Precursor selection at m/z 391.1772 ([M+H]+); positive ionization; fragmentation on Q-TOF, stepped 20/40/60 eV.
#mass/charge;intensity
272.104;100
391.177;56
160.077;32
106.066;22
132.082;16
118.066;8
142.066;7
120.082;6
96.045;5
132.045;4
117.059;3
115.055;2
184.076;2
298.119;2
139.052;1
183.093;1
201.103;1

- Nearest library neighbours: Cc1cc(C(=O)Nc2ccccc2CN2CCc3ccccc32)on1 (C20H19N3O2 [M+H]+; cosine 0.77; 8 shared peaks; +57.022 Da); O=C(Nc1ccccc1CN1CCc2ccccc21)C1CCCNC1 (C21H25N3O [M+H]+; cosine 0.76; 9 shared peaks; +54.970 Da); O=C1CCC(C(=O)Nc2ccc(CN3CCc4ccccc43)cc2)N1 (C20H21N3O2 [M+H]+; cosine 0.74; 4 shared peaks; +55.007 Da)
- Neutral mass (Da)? 390.1692
- Possible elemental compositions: C10H25F2N8O4P (-1.3 ppm), C22H22N4O3 (+1.9 ppm), C15H27FN6OS2 (+7.0 ppm), C15H29ClF2N2O5 (-8.7 ppm); 111 CHNOPSFCl formulas within 10 ppm
- Formula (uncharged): C22H22N4O3
- Fragment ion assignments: 272.104 C14H14N3O3+, 160.077 C10H10NO+, 106.066 C7H8N+
- Inferred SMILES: O=C1NC(=O)C2(CC(C(=O)Nc3ccccc3CN3CCc4ccccc43)C2)N1
